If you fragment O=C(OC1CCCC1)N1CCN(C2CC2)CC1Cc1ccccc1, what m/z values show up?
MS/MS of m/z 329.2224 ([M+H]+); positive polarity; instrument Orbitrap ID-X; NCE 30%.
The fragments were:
30-100%: [217.1695, 126.1147]
5-30%: [261.1592, 98.0960]
0-5%: [146.0960, 69.0695]
